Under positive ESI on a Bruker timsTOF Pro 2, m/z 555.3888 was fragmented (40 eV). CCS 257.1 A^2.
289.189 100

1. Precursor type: [2M+Na]+
2. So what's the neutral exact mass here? 266.1994
3. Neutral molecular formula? C15H26N2O2
4. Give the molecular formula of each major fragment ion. 289.189 C15H26N2NaO2+
